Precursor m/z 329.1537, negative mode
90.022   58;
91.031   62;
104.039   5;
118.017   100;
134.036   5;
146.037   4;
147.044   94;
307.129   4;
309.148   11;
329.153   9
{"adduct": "[M-H]-", "formula": "C16H19FN6O", "precursor_ion": "C16H18FN6O-", "neutral_losses": "FH (hydrogen fluoride) to 309.148", "rdbe": "10", "groups": "amide, tertiary amine, nitrile, pyrrolidine, pyrazole", "smiles": "Cn1cc(CN2CC(F)CC2CNC(=O)c2cc(C#N)c[nH]2)cn1", "instrument": "Bruker timsTOF Pro 2", "collision_energy": "40 eV", "ccs": "176.7"}
